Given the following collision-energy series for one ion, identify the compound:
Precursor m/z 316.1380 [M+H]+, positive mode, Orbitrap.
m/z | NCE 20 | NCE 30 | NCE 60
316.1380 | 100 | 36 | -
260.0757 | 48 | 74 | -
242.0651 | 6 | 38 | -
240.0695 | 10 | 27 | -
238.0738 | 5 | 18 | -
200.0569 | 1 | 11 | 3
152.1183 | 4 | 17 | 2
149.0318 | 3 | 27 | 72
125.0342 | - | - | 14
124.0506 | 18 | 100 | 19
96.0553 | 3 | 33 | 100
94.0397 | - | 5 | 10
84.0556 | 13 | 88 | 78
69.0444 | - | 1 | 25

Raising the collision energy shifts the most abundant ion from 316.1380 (C13H17F3N5O+) to 96.0553 (C4H6N3+).
fragments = 260.0757 C9H9F3N5O+; 242.0651 C9H7F3N5+; 240.0695 C9H8F2N5O+; 200.0569 C9H6N5O+; 152.1183 C8H14N3+; 149.0318 C5H4F3N2+; 124.0506 C5H6N3O+; 96.0553 C4H6N3+
formula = C13H16F3N5O
smiles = CCCCn1nccc1NC(=O)Cn1ccc(C(F)(F)F)n1
